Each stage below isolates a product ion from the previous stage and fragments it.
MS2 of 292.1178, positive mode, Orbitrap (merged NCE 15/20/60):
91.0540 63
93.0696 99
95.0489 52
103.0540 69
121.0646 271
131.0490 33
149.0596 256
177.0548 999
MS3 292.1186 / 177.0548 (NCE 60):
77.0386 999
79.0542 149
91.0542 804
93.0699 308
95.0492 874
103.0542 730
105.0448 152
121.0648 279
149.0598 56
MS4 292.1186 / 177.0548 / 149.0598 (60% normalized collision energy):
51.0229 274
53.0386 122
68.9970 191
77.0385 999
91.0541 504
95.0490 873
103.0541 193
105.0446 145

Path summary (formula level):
C15H18NO5+, minus C5H9NO2 gives C10H9O3+, minus CO gives C9H9O2+
- What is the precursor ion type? [M+H]+
- Which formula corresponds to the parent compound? C15H17NO5
- Give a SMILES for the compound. C1CCC(C(=O)NC(C(=O)O)c2ccc3c(c2)CCO3)O1
